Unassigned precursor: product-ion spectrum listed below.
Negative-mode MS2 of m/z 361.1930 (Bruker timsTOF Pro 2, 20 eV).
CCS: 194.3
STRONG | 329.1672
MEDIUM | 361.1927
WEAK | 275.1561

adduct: [M-H]-
neutral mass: 362.2006
precursor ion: C20H26FN2O3-
fragments: 329.1672 C19H22FN2O2-; 275.1561 C16H20FN2O-
formula: C20H27FN2O3
groups: amide; methoxy; benzene ring; piperidine; aryl fluoride
smiles: COCCC(=O)N1CCC(NC(=O)C2(Cc3ccc(F)cc3)CC2)CC1
